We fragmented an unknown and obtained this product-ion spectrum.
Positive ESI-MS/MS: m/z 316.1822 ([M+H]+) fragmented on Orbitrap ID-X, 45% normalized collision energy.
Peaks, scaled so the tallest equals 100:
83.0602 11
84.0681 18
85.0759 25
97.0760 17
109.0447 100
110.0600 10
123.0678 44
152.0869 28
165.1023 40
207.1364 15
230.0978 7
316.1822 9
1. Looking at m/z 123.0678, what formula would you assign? C7H9NO+
2. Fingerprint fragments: 109.0447 = fluorobenzyl
3. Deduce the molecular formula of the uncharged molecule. C18H22FN3O
4. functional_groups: tertiary amine; benzene ring; pyridine; piperazine; aryl fluoride
5. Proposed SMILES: Cn1ccc(CN2CCN(Cc3cccc(F)c3)CC2)cc1=O
